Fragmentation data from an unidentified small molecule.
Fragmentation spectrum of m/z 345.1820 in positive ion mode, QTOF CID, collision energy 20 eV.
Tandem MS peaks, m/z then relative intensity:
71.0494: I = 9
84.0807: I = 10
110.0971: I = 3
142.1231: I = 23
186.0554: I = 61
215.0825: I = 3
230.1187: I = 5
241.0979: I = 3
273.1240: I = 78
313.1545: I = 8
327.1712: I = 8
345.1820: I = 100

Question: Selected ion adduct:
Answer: [M+H]+
Question: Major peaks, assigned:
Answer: 273.1240 C15H17N2O3+, 186.0554 C11H8NO2+, 142.1231 C8H16NO+
Question: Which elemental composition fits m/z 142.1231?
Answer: C8H16NO+
Question: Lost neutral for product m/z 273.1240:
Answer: C4H8O
Question: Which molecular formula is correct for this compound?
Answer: C19H24N2O4
Question: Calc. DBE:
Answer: 9
Question: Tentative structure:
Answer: COCC1CN(C(=O)c2nc(C)oc2-c2ccccc2)CC(C)(C)O1
